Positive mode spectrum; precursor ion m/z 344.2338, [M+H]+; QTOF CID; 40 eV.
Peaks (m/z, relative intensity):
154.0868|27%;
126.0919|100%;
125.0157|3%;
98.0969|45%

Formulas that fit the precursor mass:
C11H31FN7O2P (+1.3 ppm), C20H29N3O2 (+1.6 ppm), C17H30FN3O3 (-1.7 ppm), C10H27F2N9O2 (+2.8 ppm), C19H34ClNO2 (-3.7 ppm); 21 CHNOPSFCl formulas within 10 ppm
Formula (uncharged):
C20H29N3O2
Ion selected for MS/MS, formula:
C20H30N3O2+
Report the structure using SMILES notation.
Cc1ccccc1NC1CCN(C(=O)CN2CCCCCC2=O)CC1
